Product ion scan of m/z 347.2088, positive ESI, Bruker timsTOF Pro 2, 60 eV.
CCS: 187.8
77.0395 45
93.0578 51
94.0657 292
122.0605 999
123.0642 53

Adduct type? [M+H]+
Neutral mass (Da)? 346.2005
Candidate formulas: C15H27FN4O4 (-0.3 ppm), C9H28FN8O3P (+2.7 ppm), C18H26N4O3 (+3.0 ppm), C13H27ClN8O (+5.5 ppm), C15H30N4O3S (-6.8 ppm); 26 CHNOPSFCl formulas within 10 ppm
Composition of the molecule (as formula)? C18H26N4O3
Notes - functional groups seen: amide
Structure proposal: Cc1cc(C)c(C(=O)NC(c2nc(C(C)C)no2)C2CCOCC2)[nH]1
Annotated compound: 3,5-dimethyl-N-[(oxan-4-yl)[3-(propan-2-yl)-1,2,4-oxadiazol-5-yl]methyl]-1H-pyrrole-2-carboxamide
